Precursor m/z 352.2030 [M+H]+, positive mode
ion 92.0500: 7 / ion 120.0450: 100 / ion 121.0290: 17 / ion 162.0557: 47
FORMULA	C21H25N3O2
PRECURSOR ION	C21H26N3O2+
SMILES	CC(=O)Nc1ccc(C(=O)N2CCN(c3cccc(C)c3C)CC2)cc1
INSTRUMENT	Bruker timsTOF Pro 2
COLLISION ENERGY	40 eV
CCS	195.8
